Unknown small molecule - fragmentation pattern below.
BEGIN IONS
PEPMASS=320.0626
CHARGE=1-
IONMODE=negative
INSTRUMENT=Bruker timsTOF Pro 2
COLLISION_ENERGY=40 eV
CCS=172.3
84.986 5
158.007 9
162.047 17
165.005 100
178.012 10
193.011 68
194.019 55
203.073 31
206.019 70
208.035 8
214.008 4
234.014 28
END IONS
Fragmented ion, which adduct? [M-H]-. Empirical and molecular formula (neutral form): C13H12FN5O2S. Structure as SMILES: O=C(CSc1nnc(-c2ccccc2F)[nH]1)N1CCNC1=O.
